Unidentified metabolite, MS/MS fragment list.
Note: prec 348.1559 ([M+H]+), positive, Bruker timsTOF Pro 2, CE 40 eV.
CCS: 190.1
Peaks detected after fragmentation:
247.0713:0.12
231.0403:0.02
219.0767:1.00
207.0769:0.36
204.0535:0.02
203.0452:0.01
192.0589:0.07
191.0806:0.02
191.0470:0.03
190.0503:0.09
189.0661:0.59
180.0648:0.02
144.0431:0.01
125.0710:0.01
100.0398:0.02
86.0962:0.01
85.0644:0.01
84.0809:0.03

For [M+H]+ the neutral molecule weighs 348.1559 - 1.0073 = 347.1486.
Accurate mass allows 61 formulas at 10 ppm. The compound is C17H21N3O5 (+1.4 ppm, 9 rings plus double bonds).
Fragment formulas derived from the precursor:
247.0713 C12H11N2O4+, loss of C5H11NO
219.0767 C11H11N2O3+, loss of C6H11NO2
207.0769 C10H11N2O3+, loss of C7H11NO2
190.0503 C10H8NO3+, loss of C7H14N2O2
189.0661 C10H9N2O2+, loss of C7H13NO3
Suggested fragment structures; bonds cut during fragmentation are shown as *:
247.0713 *C(=O)Cn1cnc2cc(OC)c(OC)cc2c1=O
219.0767 *Cn1cnc2cc(OC)c(OC)cc2c1=O
207.0769 *n1cnc2cc(OC)c(OC)cc2c1=O
What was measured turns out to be c1(=O)c2cc(OC)c(OC)cc2ncn1CC(=O)NCC1CCCO1, i.e. C17H21N3O5.
